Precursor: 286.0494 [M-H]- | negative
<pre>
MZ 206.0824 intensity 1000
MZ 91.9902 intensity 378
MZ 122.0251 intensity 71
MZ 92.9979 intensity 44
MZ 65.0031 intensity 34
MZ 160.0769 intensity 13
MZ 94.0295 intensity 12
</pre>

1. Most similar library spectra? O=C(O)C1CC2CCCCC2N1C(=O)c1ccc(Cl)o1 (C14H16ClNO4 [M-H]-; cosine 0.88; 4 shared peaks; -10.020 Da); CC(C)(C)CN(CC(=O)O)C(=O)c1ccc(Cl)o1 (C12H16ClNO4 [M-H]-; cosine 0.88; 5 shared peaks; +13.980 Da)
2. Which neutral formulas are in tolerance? C13H9F4NO2 (-0.9 ppm), C12H14ClNO5 (+2.2 ppm), C10H13N3O5S (-3.2 ppm); 45 CHNOPSFCl formulas within 10 ppm
3. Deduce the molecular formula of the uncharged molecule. C12H14ClNO5
4. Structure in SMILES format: O=C(O)CN(C(=O)c1ccc(Cl)o1)C1CCOCC1
5. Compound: 2-[1-(5-chlorofuran-2-yl)-N-(oxan-4-yl)formamido]acetic acid
6. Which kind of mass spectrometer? Bruker timsTOF Pro 2
7. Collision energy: 40 eV
8. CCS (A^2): 166.1
